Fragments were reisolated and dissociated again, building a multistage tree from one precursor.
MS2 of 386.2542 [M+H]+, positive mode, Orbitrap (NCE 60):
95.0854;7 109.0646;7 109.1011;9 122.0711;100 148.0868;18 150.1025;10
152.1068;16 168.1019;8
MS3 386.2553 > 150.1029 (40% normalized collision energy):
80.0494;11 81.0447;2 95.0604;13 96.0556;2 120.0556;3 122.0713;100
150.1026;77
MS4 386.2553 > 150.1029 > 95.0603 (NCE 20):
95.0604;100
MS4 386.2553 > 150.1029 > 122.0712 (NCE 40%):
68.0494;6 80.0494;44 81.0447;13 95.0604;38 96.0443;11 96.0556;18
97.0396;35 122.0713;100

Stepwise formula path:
C21H32N5O2+ -(C13H20N2O2)-> C8H12N3+ -(C3H5N)-> C5H7N2+
C21H32N5O2+ -(C13H20N2O2)-> C8H12N3+ -(C2H4)-> C6H8N3+
1. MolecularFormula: C21H31N5O2
2. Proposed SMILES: O=C1CC2(CCCC2)CC(=O)N1CCCCN1CCN(c2ncccn2)CC1
3. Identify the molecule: buspirone
